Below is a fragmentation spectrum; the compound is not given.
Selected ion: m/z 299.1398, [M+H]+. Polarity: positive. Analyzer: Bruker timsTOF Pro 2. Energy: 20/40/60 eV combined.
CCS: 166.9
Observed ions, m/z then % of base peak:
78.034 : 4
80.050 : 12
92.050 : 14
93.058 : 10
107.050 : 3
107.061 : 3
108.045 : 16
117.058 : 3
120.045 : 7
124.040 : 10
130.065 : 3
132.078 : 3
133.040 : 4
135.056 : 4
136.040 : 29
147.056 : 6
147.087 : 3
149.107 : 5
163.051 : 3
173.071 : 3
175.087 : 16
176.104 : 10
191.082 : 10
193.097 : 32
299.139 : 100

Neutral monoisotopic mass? 298.1317. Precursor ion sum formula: C17H19N2O3+. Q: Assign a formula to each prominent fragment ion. 193.097 C10H13N2O2+, 175.087 C10H11N2O+, 136.040 C7H6NO2+, 108.045 C6H6NO+, 92.050 C6H6N+. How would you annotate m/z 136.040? C7H6NO2+. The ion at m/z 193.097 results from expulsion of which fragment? C7H6O. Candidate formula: C17H18N2O3. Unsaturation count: 10. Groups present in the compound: carboxylic acid, tertiary amine, benzene ring, pyridine. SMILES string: CC1CN(Cc2ncccc2C(=O)O)Cc2ccccc2O1.
